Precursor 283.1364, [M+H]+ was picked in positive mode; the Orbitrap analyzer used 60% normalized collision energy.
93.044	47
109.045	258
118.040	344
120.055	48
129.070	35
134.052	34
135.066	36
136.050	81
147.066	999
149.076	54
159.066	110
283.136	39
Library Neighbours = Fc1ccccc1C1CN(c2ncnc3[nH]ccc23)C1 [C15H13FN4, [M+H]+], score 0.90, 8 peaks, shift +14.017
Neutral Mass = 282.1281
Formula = C16H15FN4
Precursor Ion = C16H16FN4+
Diagnostic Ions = 109.045 = fluorobenzyl
Smiles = Fc1ccccc1C1CCN(c2ncnc3[nH]ccc23)C1
